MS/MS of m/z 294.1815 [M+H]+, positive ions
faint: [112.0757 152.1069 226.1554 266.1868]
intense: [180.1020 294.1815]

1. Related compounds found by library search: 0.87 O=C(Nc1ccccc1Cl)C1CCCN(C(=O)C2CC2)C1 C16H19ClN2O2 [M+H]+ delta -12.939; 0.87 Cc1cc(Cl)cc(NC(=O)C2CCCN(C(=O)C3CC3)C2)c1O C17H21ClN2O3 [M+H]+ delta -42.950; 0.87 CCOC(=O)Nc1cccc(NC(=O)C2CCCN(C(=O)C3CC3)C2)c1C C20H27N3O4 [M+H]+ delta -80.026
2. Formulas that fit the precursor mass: C15H23N3O3 (+1.0 ppm), C12H24FN3O4 (-2.9 ppm), C13H28NO4P (-4.7 ppm); 7 CHNOPSFCl formulas within 5 ppm
3. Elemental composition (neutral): C15H23N3O3
4. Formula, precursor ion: C15H24N3O3+
5. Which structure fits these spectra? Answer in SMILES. CC1C(=O)NCCN1C(=O)C1CCCN(C(=O)C2CC2)C1
6. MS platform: Orbitrap ID-X
7. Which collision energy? 15% (normalized)
